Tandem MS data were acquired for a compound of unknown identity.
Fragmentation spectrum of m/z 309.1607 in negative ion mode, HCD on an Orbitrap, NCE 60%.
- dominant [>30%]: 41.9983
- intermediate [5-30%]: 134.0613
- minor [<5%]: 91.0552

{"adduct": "[M-H]-", "formula": "C19H22N2O2", "name": "2-methyl-N-{1-methyl-2-[(2-methylbenzoyl)amino]ethyl}benzamide", "smiles": "Cc1ccccc1C(=O)NCC(C)NC(=O)c1ccccc1C"}
